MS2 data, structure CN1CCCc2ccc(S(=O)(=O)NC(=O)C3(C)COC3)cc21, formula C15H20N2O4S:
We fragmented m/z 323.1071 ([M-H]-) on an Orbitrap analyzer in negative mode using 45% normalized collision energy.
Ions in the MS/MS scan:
{"ms2": [[55.019, 100, "C3H3O-"], [293.097, 83, "C14H17N2O3S-"], [162.093, 32], [323.107, 20, "C15H19N2O4S-"], [210.060, 15, "C10H12NO2S-"], [277.065, 7, "C13H13N2O3S-"], [84.046, 5, "C4H6NO-"], [278.073, 5, "C13H14N2O3S-"], [63.963, 4, "O2S-"], [41.998, 3, "CNO-"], [307.076, 2, "C14H15N2O4S-"], [134.061, 2]]}
